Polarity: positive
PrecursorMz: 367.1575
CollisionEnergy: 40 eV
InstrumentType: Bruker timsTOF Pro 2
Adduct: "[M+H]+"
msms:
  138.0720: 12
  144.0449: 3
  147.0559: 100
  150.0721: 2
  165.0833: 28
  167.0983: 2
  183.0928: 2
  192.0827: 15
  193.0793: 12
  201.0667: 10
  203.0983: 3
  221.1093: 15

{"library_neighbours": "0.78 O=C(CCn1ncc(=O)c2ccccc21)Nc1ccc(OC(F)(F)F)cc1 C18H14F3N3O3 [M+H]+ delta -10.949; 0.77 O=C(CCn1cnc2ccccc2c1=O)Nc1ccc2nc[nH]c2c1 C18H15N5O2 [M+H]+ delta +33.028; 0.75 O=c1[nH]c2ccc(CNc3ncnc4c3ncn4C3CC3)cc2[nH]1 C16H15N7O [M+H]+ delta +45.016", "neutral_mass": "366.1492", "formula": "C20H19FN4O2", "fragments": "221.1093 C12H14FN2O+; 201.0667 C11H9N2O2+; 193.0793 C10H10FN2O+; 192.0827 C11H11FNO+; 165.0833 C9H10FN2+; 138.0720 C8H9FN+", "smiles": "O=C(CCn1cnc2ccccc2c1=O)Nc1ccc2c(c1F)CCNC2"}
